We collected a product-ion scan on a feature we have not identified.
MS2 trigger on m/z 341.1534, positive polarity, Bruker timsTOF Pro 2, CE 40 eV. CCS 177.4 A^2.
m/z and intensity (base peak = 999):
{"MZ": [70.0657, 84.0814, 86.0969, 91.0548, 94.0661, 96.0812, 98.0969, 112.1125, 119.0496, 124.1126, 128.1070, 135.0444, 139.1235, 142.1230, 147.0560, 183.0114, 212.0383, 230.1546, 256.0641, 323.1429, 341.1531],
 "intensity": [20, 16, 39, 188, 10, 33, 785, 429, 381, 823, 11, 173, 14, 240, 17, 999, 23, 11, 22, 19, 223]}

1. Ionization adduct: [M+H]+
2. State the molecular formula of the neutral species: C16H24N2O4S
3. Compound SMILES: O=S(=O)(NCC(O)CN1CCCCC1)c1cccc2c1OCC2
4. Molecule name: N-[(2S)-2-hydroxy-3-(piperidin-1-yl)propyl]-2,3-dihydro-1-benzofuran-7-sulfonamide
